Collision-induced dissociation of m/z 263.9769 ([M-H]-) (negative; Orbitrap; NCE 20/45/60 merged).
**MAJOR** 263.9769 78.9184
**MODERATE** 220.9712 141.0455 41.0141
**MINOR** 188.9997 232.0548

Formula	C10H8BrN3O
Smiles	c1ccccc1-c1[nH]c(N)nc(=O)c1Br
